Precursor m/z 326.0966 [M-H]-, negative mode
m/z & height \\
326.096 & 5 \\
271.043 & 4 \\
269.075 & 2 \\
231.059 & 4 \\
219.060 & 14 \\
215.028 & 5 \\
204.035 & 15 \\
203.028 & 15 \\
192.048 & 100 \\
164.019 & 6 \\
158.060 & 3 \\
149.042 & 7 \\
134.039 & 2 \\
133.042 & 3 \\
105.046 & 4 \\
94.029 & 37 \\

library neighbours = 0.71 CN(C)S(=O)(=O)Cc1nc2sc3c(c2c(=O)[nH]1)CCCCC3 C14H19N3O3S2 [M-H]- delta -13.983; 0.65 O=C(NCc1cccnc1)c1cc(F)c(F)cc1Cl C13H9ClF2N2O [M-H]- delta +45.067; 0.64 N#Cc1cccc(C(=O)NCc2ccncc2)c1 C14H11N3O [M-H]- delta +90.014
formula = C17H17N3O2S
rdbe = 11
smiles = C1CCCCc2c1sc1nc(Cn3ccccc3=O)[nH]c(=O)c21
instrument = Bruker timsTOF Pro 2
collision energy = 60 eV
ccs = 181.5
